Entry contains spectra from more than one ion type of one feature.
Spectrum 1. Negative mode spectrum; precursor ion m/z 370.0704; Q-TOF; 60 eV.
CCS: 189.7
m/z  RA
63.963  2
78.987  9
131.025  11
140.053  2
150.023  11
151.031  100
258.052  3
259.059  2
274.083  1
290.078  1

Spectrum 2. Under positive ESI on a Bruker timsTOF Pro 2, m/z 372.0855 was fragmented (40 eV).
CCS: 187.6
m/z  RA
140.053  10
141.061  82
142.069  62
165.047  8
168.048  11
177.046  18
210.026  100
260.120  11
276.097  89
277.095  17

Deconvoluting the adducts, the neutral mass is 371.0777 from 370.0704 as [M-H]-, 371.0782 from 372.0855 as [M+H]+.
Which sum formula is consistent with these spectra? C15H18FN3O3S2
Write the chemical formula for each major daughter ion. from the [M-H]- precursor, 151.031 C7H4FN2O-; 131.025 C7H3N2O-; 78.987 CH3O2S-
Give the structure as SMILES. CC(C)(C)c1ncc(C(=O)Nc2ccc(F)cc2NS(C)(=O)=O)s1
